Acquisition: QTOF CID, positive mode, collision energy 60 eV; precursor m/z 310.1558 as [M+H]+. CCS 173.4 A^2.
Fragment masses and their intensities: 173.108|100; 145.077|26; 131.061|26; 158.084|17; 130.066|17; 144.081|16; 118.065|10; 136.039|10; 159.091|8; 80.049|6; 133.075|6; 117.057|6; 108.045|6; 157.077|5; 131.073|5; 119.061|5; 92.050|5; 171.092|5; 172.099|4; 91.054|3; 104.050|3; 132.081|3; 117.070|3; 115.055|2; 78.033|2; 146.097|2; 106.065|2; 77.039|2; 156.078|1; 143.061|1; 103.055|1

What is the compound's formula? C18H19N3O2. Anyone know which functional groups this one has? amide; aniline nitrogen; benzene ring. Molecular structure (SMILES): O=C(c1coc(C2CC2)n1)N1CCN(C2CC2)c2ccccc21.
